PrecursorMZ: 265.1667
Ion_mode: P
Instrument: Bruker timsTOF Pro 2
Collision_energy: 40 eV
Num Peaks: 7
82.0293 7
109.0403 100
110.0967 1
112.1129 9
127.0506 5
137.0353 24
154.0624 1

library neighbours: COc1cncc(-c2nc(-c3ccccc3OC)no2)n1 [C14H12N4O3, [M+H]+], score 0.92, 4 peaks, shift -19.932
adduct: [M+H]+
formula: C13H20N4O2
precursor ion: C13H21N4O2+
smiles: n1cc(OC)cnc1C(=O)N1CCC(CCN)CC1
